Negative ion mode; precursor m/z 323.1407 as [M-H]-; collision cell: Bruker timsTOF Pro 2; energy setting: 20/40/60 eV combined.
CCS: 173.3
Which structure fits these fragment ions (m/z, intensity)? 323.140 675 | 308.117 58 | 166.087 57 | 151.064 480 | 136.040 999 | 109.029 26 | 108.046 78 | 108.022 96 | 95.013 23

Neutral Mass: 324.1474
Formula: C19H20N2O3
Precursor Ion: C19H19N2O3-
Smiles: COc1ccc(N(C)C(=O)c2c(C)[nH]c3ccccc23)cc1OC
